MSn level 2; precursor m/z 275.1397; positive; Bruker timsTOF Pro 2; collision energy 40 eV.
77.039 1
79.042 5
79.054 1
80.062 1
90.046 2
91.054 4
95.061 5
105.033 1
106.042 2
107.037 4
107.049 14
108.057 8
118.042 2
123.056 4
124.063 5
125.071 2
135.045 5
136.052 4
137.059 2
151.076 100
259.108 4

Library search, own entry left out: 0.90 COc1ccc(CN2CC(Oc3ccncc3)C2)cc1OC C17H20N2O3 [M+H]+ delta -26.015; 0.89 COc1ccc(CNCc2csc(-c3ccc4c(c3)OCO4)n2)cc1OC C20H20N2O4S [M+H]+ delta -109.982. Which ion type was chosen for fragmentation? [M+H]+. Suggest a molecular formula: C15H18N2O3. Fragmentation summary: 151.076 C9H11O2+; 135.045 C8H7O2+; 124.063 C6H8N2O+; 108.057 C7H8O+; 107.049 C7H7O+; 107.037 C6H5NO+; 95.061 C5H7N2+; 79.042 C5H5N+. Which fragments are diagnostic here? 107.049 = hydroxybenzyl; 91.054 = benzyl/tropylium. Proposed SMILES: COc1ccncc1NCc1ccc(OC)c(OC)c1.
